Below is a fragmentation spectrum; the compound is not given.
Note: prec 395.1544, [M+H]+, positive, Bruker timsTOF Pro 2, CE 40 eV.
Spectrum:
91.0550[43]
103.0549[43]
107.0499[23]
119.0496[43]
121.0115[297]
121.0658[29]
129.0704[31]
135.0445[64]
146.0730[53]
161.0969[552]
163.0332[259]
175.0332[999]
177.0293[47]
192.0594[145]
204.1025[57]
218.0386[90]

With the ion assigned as [M+H]+, the free molecule has mass 395.1544 - 1.0073 = 394.1471.
There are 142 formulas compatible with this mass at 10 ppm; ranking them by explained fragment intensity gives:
C18H23FN4O3S -0.9 ppm, 100%
C13H18N10O5 +2.4 ppm, 100%
C21H22N4O2S +2.0 ppm, 98%
Although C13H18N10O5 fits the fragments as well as C21H22N4O2S does, the formula is C21H22N4O2S (+2.0 ppm, RDBE 13).
Diagnostic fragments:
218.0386 C10H8N3OS+, loss of C11H15NO
192.0594 C9H10N3S+, loss of C12H13NO2
175.0332 C9H7N2S+, loss of C12H16N2O2
163.0332 C8H7N2S+, loss of C13H16N2O2
161.0969 C11H13O+, loss of C10H10N4OS
Explained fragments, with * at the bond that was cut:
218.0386 *C(=O)NCc1nnc(-c2ccccc2)s1
192.0594 *NCc1nnc(-c2ccccc2)s1
175.0332 *Cc1nnc(-c2ccccc2)s1
163.0332 *c1nnc(-c2ccccc2)s1
These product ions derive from COc1ccc(C2CCCN2C(=O)NCc2nnc(-c3ccccc3)s2)cc1, molecular formula C21H22N4O2S.
